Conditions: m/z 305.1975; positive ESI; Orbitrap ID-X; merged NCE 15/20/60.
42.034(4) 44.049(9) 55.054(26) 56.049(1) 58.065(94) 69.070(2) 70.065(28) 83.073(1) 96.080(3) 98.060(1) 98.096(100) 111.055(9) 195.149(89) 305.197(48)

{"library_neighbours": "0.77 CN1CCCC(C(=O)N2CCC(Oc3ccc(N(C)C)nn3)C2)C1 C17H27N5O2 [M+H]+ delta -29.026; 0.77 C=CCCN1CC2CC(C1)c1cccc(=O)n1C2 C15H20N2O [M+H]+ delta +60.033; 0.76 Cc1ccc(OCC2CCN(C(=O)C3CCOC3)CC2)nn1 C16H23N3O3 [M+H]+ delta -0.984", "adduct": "[M+H]+", "formula": "C16H24N4O2", "smiles": "Cc1cnc(OC2CCN(CC3CC(=O)N(C)C3)CC2)nc1"}
